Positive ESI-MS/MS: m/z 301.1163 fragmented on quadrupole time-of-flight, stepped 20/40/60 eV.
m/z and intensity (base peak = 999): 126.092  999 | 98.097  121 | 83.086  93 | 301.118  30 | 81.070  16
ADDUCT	[M+H]+
FRAGMENTS	126.092 C7H12NO+; 98.097 C6H12N+; 83.086 C6H11+
FORMULA	C14H15F3N2O2
RDBE	7
GROUPS	amide, benzene ring, aryl fluoride
SMILES	O=C(Nc1cc(F)c(F)c(F)c1)C(=O)N1CCCCCC1
NAME	2-(azepan-1-yl)-2-oxo-N-(3,4,5-trifluorophenyl)acetamide
